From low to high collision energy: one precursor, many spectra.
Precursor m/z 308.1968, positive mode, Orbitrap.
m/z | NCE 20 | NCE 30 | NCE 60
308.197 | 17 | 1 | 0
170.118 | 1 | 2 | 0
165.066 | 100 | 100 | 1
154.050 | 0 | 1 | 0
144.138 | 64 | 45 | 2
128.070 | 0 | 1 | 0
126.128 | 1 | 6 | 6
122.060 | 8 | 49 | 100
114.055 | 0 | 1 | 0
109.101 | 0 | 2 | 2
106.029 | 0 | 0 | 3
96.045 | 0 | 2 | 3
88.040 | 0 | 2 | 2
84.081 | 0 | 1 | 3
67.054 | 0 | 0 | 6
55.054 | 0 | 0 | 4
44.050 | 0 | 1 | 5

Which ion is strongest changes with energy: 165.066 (C8H9N2O2+) at the low end, 122.060 (C7H8NO+) at the high end.
{"adduct": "[M+H]+", "formula": "C16H25N3O3", "smiles": "COc1ccc(CNC(=O)N2CCC(O)CC(C)(C)C2)nc1"}
